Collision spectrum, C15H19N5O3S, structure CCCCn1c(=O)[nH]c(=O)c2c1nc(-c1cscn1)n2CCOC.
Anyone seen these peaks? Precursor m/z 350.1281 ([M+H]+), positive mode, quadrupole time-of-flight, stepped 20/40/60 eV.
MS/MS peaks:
111.002 252
193.019 250
218.999 280
236.024 250
262.040 519
292.086 171
318.103 728
350.129 999
CCS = 179.1
